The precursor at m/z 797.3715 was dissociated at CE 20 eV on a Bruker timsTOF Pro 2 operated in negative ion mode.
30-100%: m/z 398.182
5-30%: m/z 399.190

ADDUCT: [2M-H]-
FORMULA: C20H25N5O4
RDBE: 11
